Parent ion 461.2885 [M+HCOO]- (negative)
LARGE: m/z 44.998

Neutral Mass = 416.2900
Candidate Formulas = C22H36N6O2 (+0.8 ppm), C22H44N2OS2 (+1.9 ppm), C20H41N4O3P (-3.2 ppm); 17 CHNOPSFCl formulas within 5 ppm
Formula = C22H36N6O2
Smiles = C1CCCCN(C(=O)CCn2c(C3CCCC3)nnc2N2CCC(C(N)=O)CC2)C1
Instrument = Orbitrap ID-X
Collision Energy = NCE 60
